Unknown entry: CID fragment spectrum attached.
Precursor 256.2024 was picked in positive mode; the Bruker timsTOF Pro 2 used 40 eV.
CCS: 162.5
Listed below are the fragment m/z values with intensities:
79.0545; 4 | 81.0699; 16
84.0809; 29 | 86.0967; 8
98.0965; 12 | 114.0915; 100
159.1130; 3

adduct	[M+H]+
neutral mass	255.1947
precursor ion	C13H26N3O2+
fragments	114.0915 C6H12NO+; 98.0965 C6H12N+; 86.0967 C5H12N+; 84.0809 C5H10N+; 81.0699 C6H9+
formula	C13H25N3O2
rdbe	3
groups	amide; primary amine; tertiary amine; morpholine
smiles	C1CCCC(N)C1NC(=O)C1CN(CC)CCO1
